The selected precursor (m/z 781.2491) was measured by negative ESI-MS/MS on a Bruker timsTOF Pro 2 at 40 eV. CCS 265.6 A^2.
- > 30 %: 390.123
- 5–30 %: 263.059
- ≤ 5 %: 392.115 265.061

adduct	[2M-H]-
neutral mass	391.1299
formula	C19H22ClN3O4
fragments	390.123 C19H21ClN3O4-
smiles	Cc1nn(Cc2ccccc2Cl)c(C)c1C(=O)N1CCOC(CC(=O)O)C1
name	2-(4-{1-[(2-chlorophenyl)methyl]-3,5-dimethyl-1H-pyrazole-4-carbonyl}morpholin-2-yl)acetic acid
